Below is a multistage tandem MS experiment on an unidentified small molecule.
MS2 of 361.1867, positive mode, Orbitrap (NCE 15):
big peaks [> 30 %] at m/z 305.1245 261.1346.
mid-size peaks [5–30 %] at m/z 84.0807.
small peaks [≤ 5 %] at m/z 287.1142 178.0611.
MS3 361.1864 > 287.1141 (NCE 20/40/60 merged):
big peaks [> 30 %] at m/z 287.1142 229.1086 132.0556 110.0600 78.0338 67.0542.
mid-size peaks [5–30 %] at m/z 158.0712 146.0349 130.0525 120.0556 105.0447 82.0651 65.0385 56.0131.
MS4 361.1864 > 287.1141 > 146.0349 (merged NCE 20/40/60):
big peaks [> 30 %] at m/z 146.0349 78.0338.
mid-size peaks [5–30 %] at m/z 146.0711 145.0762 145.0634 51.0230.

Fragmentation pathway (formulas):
C18H25N4O4+ -(C4H10O)-> C14H15N4O3+ -(C7H11NO2)-> C7H4N3O+
Q: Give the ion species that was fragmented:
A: [M+H]+
Q: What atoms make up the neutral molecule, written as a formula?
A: C18H24N4O4
Q: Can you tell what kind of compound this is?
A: Organoheterocyclic compounds > Piperidines > Piperidinecarboxylic acids and derivatives
Q: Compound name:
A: 1-Piperidinecarboxylic acid, 4-[3-(4-pyridinyl)-1,2,4-oxadiazol-5-yl]methoxy]-, 1,1-dimethylethyl ester
Q: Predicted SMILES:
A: c1(-c2ccncc2)noc(COC2CCN(C(=O)OC(C)(C)C)CC2)n1
